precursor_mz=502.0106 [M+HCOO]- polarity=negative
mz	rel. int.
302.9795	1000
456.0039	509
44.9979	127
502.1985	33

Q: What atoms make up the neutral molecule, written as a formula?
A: C17H20BrN3O3S2
Q: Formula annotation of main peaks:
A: 456.0039 C17H19BrN3O3S2-
Q: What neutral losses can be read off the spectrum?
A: CH2O2 (formic acid from the adduct) to 456.0039
Q: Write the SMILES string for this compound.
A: c1ccc(S(=O)(=O)N2CCN(C(=O)NC(C)c3cccs3)CC2)cc1Br
Q: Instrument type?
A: Orbitrap ID-X
Q: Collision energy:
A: NCE 20
